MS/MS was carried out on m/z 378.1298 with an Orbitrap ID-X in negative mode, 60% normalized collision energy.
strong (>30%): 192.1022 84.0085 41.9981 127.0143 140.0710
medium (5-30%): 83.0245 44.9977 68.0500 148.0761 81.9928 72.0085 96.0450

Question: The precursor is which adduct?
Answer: [M+HCOO]-
Question: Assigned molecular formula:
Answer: C16H19N3O5
Question: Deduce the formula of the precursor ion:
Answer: C17H20N3O7-
Question: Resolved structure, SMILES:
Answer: O=C(NC1C2CN(C(=O)c3coc(=O)[nH]3)CC21)C1CC2CCC1O2
